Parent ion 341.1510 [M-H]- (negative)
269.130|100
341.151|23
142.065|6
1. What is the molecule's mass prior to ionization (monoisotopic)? 342.1580
2. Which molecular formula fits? C19H22N2O4
3. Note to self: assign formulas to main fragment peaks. 269.130 C16H17N2O2-, 142.065 C10H8N-
4. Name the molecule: 3-[1-(2-methylquinolin-4-yl)-N-(oxan-4-yl)formamido]propanoic acid
5. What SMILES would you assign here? Cc1cc(C(=O)N(CCC(=O)O)C2CCOCC2)c2ccccc2n1
6. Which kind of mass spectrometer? Bruker timsTOF Pro 2
7. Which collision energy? 20 eV
8. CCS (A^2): 185.9
